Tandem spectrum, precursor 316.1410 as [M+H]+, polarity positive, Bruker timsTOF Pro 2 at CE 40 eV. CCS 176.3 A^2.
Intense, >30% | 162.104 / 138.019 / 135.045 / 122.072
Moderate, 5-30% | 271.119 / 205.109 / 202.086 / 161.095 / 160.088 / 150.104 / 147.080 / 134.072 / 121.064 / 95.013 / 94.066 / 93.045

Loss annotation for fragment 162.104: C6H6N2O3. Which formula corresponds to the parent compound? C15H17N5O3. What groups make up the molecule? amide; furan. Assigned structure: NC(=O)c1ccc(C(=O)NCc2nnc(C3CC3)n2C2CC2)o1. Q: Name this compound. N2-[(4,5-dicyclopropyl-4H-1,2,4-triazol-3-yl)methyl]furan-2,5-dicarboxamide.
